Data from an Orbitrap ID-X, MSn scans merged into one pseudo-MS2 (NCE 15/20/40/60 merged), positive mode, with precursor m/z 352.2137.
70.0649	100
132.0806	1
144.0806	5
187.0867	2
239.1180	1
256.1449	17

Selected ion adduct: [M+H]+
Which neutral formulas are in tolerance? C17H34FNOS2 (-0.5 ppm), C20H25N5O (+1.5 ppm), C19H30ClN3O (-3.7 ppm); 11 CHNOPSFCl formulas within 5 ppm
What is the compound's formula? C20H25N5O
What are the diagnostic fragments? 70.0649 = pyrrolinium (proline/pyrrolidine immonium)
Give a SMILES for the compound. Cc1n[nH]c(C)c1C1CCCN1C(=O)NCCc1c[nH]c2ccccc12
Compound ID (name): 2-(3,5-dimethyl-1H-pyrazol-4-yl)-N-[2-(1H-indol-3-yl)ethyl]pyrrolidine-1-carboxamide
